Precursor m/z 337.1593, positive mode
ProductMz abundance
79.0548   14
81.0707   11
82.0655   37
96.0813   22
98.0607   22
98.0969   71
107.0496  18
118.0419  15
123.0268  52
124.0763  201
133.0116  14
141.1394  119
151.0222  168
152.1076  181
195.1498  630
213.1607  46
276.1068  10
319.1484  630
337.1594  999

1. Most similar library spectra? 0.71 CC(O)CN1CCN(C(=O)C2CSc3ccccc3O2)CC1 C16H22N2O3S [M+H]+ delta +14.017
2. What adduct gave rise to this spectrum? [M+H]+
3. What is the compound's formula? C17H24N2O3S
4. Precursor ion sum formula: C17H25N2O3S+
5. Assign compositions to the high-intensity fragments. 319.1484 C17H23N2O2S+; 195.1498 C11H19N2O+; 124.0763 C7H10NO+
6. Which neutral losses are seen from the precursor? H2O (water) to 319.1484
7. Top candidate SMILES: CC(C)(O)CN1CCN(C(=O)C2CSc3ccccc3O2)CC1
8. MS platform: Bruker timsTOF Pro 2
9. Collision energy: stepped 20/40/60 eV
10. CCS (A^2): 180.2
